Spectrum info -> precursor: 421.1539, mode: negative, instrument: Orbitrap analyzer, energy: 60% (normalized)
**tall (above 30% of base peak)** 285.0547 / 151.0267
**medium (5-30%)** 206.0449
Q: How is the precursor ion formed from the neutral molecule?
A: [M+Cl]-
Q: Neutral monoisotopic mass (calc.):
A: 386.1842
Q: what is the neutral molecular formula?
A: C21H26N2O5
Q: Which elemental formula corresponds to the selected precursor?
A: C21H26ClN2O5-
Q: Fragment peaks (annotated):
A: 206.0449 C10H8NO4-
Q: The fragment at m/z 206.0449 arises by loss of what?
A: C11H18ClNO
Q: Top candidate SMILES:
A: C(c1ccc(OC)cc1)C(C)(C)NCC(O)c1cc(O)cc2c1OCC(=O)N2
Q: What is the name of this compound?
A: Olodaterol
